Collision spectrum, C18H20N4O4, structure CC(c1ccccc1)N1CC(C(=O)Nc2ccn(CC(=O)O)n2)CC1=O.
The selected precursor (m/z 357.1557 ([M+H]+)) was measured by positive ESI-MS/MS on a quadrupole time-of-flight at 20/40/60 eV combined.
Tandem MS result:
abundant [30-100%]	105.0705, 178.0618, 224.0672, 253.0934
less abundant [5-30%]	77.0396, 79.0548, 96.0564, 103.0549, 122.0721, 142.0618, 150.0669, 196.0723
low abundance [0-5%]	189.0775, 206.0563, 235.0837, 357.1563
CCS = 182.0
